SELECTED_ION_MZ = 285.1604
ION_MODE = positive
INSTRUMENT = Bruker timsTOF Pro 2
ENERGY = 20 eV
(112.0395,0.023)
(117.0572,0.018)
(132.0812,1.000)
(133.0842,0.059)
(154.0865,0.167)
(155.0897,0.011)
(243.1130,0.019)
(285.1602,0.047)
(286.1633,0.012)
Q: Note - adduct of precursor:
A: [M+H]+
Q: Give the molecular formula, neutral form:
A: C17H20N2O2
Q: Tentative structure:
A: CC(C)N(C(=O)c1ccoc1)C1CCCc2cccnc21
Q: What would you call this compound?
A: N-(propan-2-yl)-N-(5,6,7,8-tetrahydroquinolin-8-yl)furan-3-carboxamide
